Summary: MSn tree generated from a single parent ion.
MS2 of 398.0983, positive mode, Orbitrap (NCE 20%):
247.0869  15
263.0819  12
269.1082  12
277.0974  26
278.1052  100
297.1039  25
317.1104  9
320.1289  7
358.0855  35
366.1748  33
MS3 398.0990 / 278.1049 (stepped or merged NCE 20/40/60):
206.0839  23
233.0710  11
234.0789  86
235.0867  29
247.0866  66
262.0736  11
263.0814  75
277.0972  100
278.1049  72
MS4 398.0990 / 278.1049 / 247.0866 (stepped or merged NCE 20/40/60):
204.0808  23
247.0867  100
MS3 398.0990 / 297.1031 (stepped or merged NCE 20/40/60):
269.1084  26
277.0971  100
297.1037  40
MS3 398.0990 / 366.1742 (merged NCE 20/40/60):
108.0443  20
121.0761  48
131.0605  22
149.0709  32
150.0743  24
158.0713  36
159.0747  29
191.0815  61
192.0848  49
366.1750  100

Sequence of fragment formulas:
C17H18F2N3O4S+, minus F2H4NO2S gives C17H14N2O2+, minus CH3O gives C16H11N2O+
C17H18F2N3O4S+, minus FH4NO2S gives C17H14FN2O2+
Adduct	[M+H]+
Formula	C17H17F2N3O4S
Smiles	COc1ccc(C(F)(F)C(=O)Nc2ccc3c(c2)N(S(N)(=O)=O)CC3)cc1
